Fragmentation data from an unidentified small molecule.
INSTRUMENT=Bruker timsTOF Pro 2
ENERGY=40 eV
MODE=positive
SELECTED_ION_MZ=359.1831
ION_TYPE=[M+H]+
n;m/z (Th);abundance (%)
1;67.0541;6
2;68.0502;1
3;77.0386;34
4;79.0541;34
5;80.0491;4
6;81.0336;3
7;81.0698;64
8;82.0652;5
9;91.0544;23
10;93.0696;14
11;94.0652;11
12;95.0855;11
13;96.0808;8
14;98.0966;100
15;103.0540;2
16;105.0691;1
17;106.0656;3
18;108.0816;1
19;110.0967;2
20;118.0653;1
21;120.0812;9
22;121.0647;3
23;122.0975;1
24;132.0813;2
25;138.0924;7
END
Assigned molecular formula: C17H22N6O3. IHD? 10. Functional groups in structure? carboxylic acid, amide, alkyne. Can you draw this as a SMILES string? C#CCCC1(CCC(=O)NC2CCCCC2n2cc(C(=O)O)nn2)N=N1.
